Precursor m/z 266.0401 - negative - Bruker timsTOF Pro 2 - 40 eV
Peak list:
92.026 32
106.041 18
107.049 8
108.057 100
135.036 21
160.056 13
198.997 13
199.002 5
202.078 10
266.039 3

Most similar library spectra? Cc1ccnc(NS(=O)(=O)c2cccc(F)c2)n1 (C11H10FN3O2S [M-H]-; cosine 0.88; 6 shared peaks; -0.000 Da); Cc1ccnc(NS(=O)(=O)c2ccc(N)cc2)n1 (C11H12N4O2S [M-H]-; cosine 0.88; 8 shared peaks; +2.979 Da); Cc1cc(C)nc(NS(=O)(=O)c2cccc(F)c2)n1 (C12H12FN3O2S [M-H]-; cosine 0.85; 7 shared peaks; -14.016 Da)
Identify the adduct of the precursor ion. [M-H]-
Formulas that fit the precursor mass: C11H10FN3O2S (-1.5 ppm), C6H13F4N3S2 (-5.0 ppm), C8H12Cl2FN5 (+7.5 ppm), C9H9F4N3S (+7.7 ppm); 34 CHNOPSFCl formulas within 10 ppm
What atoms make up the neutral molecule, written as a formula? C11H10FN3O2S
Assign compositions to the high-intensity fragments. 108.057 C5H6N3-, 106.041 C5H4N3-, 92.026 C4H2N3-
Deduced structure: Cc1ccnc(NS(=O)(=O)c2ccc(F)cc2)n1
